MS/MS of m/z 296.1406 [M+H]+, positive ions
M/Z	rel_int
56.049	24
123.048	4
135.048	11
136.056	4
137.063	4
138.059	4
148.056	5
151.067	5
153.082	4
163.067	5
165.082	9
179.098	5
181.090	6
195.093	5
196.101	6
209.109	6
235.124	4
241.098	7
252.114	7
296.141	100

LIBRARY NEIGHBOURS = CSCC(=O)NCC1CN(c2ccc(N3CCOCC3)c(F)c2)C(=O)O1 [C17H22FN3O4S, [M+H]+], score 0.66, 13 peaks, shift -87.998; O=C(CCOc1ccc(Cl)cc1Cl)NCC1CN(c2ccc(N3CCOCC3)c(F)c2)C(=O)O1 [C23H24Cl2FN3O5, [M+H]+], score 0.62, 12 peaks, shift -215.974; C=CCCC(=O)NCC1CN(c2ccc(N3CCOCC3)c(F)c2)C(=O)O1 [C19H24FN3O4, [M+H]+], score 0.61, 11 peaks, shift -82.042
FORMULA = C14H18FN3O3
SMILES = NCC1CN(c2ccc(N3CCOCC3)c(F)c2)C(=O)O1
INSTRUMENT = Orbitrap ID-X, MSn scans merged into one pseudo-MS2
COLLISION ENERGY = merged NCE 20/40/45/60
